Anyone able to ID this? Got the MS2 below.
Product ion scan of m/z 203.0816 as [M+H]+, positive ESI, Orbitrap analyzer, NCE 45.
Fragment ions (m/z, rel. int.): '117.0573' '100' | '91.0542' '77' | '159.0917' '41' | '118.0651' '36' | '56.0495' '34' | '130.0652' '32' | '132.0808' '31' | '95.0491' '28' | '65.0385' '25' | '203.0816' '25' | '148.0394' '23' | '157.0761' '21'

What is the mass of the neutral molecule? 202.0742. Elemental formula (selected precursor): C11H11N2O2+. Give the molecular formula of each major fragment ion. 159.0917 C10H11N2+, 157.0761 C10H9N2+, 95.0491 C6H7O+. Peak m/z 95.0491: C6H7O+. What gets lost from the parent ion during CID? CO2 (carbon dioxide) to 159.0917; CH2O2 (formic acid (or H2O + CO)) to 157.0761. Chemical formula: C11H10N2O2. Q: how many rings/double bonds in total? 8. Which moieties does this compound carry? carboxylic acid, benzene ring, pyrazole. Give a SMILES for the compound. Cc1cnn(-c2ccc(C(=O)O)cc2)c1.
